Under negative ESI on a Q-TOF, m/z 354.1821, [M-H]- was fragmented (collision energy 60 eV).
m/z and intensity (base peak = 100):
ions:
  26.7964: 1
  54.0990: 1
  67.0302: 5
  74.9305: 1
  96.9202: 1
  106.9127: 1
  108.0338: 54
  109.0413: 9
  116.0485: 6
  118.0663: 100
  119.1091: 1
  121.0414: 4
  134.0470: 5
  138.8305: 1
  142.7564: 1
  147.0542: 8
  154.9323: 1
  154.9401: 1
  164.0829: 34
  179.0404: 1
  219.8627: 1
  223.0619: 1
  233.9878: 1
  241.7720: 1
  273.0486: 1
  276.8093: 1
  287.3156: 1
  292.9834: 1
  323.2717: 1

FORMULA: C20H25N3O3
GROUPS: carboxylic acid, tertiary amine, benzene ring, piperidine
SMILES: C1CCC1c1noc(CC2CCN(Cc3ccccc3C(=O)O)CC2)n1
NAME: 2-({4-[(3-cyclobutyl-1,2,4-oxadiazol-5-yl)methyl]piperidin-1-yl}methyl)benzoic acid
